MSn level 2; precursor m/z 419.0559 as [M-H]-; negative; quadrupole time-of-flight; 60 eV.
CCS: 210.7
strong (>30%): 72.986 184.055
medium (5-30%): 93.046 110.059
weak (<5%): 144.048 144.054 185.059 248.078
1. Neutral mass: 420.0635
2. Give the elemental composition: C16H16ClF3N4O2S
3. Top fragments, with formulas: 184.055 C7H10N3OS-
4. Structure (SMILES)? C1COCCC1c1nnc(NC(=O)NCc2ccc(Cl)c(C(F)(F)F)c2)s1
5. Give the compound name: 1-{[4-chloro-3-(trifluoromethyl)phenyl]methyl}-3-[5-(oxan-4-yl)-1,3,4-thiadiazol-2-yl]urea
